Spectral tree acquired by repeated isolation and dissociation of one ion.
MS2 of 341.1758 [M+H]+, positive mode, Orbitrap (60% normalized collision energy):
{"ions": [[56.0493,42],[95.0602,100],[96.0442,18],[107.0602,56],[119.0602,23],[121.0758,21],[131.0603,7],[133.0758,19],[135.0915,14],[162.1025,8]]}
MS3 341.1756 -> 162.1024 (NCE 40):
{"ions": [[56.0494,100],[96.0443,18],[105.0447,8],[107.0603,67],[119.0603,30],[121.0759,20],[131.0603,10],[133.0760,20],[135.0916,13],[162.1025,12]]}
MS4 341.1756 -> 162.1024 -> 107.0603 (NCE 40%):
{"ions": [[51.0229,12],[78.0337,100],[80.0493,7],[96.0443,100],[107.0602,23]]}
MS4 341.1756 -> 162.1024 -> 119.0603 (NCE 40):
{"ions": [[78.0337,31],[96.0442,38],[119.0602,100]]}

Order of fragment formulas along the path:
C22H21N4+ -(C13H9N)-> C9H12N3+ -(C3H5N)-> C6H7N2+
C22H21N4+ -(C13H9N)-> C9H12N3+ -(C2H5N)-> C7H7N2+
formula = C22H20N4
name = N-(9H-fluoren-9-ylidene)-4-(2-pyridinyl)-1-piperazinamine
smiles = c1ccc(N2CCN(N=C3c4ccccc4-c4ccccc43)CC2)nc1
